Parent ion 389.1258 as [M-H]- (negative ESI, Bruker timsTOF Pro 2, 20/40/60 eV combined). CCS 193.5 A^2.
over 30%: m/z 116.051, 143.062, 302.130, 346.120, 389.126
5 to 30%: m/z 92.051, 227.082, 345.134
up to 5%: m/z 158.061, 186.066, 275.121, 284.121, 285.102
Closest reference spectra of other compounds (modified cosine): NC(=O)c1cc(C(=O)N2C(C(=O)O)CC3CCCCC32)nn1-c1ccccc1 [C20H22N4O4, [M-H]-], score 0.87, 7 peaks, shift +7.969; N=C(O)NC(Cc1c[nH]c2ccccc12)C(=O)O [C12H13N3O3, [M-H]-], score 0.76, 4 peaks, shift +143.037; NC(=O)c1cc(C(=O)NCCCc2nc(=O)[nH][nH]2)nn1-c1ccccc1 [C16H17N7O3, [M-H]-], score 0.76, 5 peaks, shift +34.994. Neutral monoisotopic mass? 390.1328. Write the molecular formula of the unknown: C21H18N4O4. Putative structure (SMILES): c1ccc2c(c1)CN(C(=O)c1cc(C(N)=O)n(-c3ccccc3)n1)C(C(=O)O)C2.
